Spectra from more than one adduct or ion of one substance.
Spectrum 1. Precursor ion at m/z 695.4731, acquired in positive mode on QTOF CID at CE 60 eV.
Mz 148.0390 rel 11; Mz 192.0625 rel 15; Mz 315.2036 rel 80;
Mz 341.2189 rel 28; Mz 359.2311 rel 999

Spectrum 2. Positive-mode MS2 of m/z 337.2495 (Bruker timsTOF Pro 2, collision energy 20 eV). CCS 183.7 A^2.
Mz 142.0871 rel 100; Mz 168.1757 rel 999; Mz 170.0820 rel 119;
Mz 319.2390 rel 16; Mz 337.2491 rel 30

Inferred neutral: 336.2419 from 695.4731 as [2M+Na]+; 336.2422 from 337.2495 as [M+H]+
Formula	C19H32N2O3
Fragments	from the [M+H]+ precursor, 170.0820 C8H12NO3+, 168.1757 C11H22N+, 142.0871 C7H12NO2+
Smiles	C1N(C(=O)C(NC(=O)C2CC2)C(C)O)CCCC12CCCCCC2
